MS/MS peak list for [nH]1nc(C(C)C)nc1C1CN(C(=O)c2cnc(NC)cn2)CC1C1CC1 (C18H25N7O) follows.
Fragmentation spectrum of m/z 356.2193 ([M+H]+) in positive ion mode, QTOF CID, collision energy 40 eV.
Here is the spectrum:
S (>30%):
81.0451 [C4H5N2+]	108.0560 [C5H6N3+]	136.0508 [C6H6N3O+]
M (5-30%):
192.1500 [C11H18N3+]	221.1762 [C12H21N4+]
W (<5%):
112.0873 [C5H10N3+]	126.0667
CCS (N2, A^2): 190.9
